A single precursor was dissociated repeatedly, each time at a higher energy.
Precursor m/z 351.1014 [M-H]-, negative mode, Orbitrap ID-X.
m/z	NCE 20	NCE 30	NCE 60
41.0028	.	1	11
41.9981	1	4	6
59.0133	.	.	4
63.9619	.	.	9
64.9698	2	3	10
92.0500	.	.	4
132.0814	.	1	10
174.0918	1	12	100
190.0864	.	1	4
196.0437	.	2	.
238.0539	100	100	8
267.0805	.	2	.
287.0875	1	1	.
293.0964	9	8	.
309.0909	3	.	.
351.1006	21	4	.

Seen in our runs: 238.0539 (C11H12NO3S-) tops the low-energy scan, 174.0918 (C11H12NO-) tops the high-energy scan.
FRAGMENTS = 238.0539 C11H12NO3S-, 174.0918 C11H12NO-, 132.0814 C9H10N-, 64.9698 HO2S-, 41.0028 C2HO-
FORMULA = C16H20N2O5S
SMILES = C=CCN(CC(=O)O)S(=O)(=O)c1ccc2c(c1)CCCN2C(C)=O
